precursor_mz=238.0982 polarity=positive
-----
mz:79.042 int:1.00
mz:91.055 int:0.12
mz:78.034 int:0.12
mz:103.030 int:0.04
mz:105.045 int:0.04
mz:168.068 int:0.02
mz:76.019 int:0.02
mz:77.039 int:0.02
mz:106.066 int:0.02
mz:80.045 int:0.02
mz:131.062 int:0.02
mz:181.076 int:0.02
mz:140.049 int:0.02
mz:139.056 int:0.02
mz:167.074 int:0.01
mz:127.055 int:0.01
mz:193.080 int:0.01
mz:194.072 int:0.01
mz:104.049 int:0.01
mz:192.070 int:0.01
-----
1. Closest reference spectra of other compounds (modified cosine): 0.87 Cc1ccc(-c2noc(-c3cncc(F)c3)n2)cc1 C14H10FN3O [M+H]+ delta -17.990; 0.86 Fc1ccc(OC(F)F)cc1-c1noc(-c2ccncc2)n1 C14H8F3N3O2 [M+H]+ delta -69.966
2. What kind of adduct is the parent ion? [M+H]+
3. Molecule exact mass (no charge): 237.0902
4. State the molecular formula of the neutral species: C14H11N3O
5. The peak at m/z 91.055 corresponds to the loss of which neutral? C7H5N3O
6. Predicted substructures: benzene ring, pyridine
7. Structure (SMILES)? Cc1ccc(-c2noc(-c3cccnc3)n2)cc1
8. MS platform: Bruker timsTOF Pro 2
9. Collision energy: 60 eV
10. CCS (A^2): 161.4
